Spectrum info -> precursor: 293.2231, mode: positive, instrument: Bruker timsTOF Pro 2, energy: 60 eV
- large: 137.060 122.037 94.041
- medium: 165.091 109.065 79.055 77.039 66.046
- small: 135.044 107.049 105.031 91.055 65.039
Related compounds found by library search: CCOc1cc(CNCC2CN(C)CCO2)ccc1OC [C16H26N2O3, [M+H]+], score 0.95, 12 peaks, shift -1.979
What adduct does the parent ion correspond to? [M+H]+
Give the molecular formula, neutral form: C17H28N2O2
Assign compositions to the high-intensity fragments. 165.091 C10H13O2+, 137.060 C8H9O2+, 122.037 C7H6O2+, 94.041 C6H6O+, 79.055 C6H7+
What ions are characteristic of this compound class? 107.049 = hydroxybenzyl; 91.055 = benzyl/tropylium; 77.039 = phenyl
Propose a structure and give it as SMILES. CCOc1cc(CNCC2CCCN(C)C2)ccc1OC
Can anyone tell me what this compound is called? [(3-ethoxy-4-methoxyphenyl)methyl][(1-methylpiperidin-3-yl)methyl]amine
